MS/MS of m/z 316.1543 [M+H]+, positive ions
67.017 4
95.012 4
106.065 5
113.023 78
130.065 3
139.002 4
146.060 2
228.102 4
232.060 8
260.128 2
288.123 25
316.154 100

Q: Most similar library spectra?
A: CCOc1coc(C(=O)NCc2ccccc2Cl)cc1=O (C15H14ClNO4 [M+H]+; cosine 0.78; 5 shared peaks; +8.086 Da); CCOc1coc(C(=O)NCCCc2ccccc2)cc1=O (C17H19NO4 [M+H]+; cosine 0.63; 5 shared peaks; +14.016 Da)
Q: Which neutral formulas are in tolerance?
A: C18H21NO4 (-0.1 ppm), C9H23FN5O4P (-0.5 ppm), C13H22ClN5O2 (+2.6 ppm), C12H27Cl2N3O2 (-3.2 ppm), C19H17N5 (-4.4 ppm); 18 CHNOPSFCl formulas within 5 ppm
Q: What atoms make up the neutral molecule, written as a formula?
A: C18H21NO4
Q: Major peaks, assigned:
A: 288.123 C16H18NO4+, 232.060 C12H10NO4+, 113.023 C5H5O3+
Q: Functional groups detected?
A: amide; benzene ring
Q: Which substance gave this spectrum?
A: N-(4-butylphenyl)-5-ethoxy-4-oxo-4H-pyran-2-carboxamide
Q: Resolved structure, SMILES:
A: C(C)Oc1coc(C(=O)Nc2ccc(CCCC)cc2)cc1=O
Q: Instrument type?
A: Orbitrap ID-X
Q: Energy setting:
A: stepped or merged NCE 20/45/60
